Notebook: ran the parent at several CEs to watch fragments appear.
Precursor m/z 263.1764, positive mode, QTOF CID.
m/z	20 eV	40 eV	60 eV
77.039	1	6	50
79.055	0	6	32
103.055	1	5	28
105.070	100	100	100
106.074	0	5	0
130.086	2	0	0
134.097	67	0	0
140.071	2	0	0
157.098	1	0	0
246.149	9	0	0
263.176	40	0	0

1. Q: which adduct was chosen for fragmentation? [M+H]+
2. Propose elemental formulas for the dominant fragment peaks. 134.097 C9H12N+, 105.070 C8H9+, 103.055 C8H7+, 79.055 C6H7+, 77.039 C6H5+
3. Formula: C15H22N2O2
4. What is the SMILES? N(Cc1ccccc1C)CC1(C(N)=O)CCOCC1
